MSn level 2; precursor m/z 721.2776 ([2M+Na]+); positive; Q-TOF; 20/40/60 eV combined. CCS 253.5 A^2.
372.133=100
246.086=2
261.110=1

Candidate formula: C17H20FN3O4. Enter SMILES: CCC(Oc1ccccc1F)C(=O)N1CC(O)CC1c1nc(C)no1.
